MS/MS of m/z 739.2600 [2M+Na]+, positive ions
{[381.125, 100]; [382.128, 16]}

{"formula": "C19H22N2O3S", "instrument": "Bruker timsTOF Pro 2", "collision_energy": "20 eV", "ccs": "276.1"}
